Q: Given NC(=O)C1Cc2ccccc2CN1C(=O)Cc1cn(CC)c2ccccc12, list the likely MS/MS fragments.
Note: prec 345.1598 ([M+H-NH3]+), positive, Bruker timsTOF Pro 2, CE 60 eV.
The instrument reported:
-----
[130.0662,100]
[158.0976,75]
[132.0812,21]
[143.0738,15]
[103.0550,7]
[117.0580,7]
[109.0768,6]
-----
CCS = 189.1
